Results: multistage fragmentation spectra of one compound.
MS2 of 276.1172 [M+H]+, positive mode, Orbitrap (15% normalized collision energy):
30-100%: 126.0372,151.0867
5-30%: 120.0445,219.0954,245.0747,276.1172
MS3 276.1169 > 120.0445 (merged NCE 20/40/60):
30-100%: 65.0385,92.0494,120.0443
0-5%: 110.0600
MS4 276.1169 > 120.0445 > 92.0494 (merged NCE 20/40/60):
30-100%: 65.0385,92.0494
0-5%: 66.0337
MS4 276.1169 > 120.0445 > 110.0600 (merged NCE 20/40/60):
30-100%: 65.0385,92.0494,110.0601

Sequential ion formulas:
C14H18N3OS+ -(C7H12N2S)-> C7H6NO+ -(CO)-> C6H6N+
Neutral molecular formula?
C14H17N3OS
Proposed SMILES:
c1cc(NCc2nc(C)c(C)s2)ccc1C(=O)NC
